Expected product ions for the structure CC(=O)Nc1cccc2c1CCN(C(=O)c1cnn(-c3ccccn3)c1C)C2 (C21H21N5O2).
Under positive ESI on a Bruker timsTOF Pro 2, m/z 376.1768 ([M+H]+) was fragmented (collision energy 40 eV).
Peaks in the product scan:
78.034  4 <C5H4N+> / 132.081  16 <C9H10N+> / 145.040  6 <C8H5N2O+> / 174.092  5 <C11H12NO+> / 186.067  100 <C10H8N3O+>
CCS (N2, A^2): 193.5
